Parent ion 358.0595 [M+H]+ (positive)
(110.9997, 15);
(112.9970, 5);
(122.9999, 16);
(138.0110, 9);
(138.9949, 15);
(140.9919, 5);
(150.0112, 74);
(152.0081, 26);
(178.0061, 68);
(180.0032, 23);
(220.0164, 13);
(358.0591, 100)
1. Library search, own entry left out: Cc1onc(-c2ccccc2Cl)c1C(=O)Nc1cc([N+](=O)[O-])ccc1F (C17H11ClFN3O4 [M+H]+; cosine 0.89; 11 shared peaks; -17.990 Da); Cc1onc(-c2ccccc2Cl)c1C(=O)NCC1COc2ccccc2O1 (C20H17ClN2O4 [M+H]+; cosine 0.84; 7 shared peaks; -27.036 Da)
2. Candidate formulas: C10H9ClF5N7 (-1.6 ppm), C17H12ClN3O4 (+1.7 ppm), C8H13F5N3O5P (+2.6 ppm), C9H16ClN5O6S (+3.5 ppm), C18H13ClFN3S (+5.5 ppm); 130 CHNOPSFCl formulas within 10 ppm
3. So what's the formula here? C17H12ClN3O4
4. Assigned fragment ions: 220.0164 C11H7ClNO2+, 178.0061 C9H5ClNO+, 150.0112 C8H5ClN+, 110.9997 C6H4Cl+
5. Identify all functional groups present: amide, nitro, benzene ring, aryl chloride
6. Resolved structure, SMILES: Cc1onc(-c2ccccc2Cl)c1C(=O)Nc1ccccc1[N+](=O)[O-]
7. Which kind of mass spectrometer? Bruker timsTOF Pro 2
8. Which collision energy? 20/40/60 eV combined
9. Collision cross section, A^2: 174.8
